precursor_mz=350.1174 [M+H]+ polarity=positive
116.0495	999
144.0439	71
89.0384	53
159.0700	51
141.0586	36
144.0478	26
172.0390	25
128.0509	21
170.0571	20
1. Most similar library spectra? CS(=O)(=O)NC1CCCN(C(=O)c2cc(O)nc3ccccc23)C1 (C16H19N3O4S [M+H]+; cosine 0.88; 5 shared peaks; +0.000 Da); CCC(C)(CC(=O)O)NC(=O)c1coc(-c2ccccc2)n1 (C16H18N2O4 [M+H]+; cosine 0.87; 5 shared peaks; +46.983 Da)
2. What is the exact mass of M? 349.1096
3. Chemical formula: C16H19N3O4S
4. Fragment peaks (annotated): 116.0495 C8H6N+
5. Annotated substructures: amide, sulfonamide, benzene ring, pyridine, piperidine
6. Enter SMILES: CS(=O)(=O)NC1CCN(C(=O)c2cc(O)nc3ccccc23)CC1
7. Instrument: Bruker timsTOF Pro 2
8. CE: 60 eV
9. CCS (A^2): 172.8
